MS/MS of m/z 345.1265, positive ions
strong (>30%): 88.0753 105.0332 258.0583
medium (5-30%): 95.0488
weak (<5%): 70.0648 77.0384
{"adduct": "[M+H]+", "neutral_mass": "344.1195", "formula": "C18H20N2O3S", "neutral_losses": "C4H9NO (morpholine) to 258.0583", "smiles": "Cc1sc(NC(=O)c2ccccc2)c(C(=O)N2CCOCC2)c1C", "name": "N-[4,5-dimethyl-3-(4-morpholinylcarbonyl)-2-thienyl]benzamide", "instrument": "Orbitrap ID-X", "collision_energy": "NCE 15/20/60 merged"}
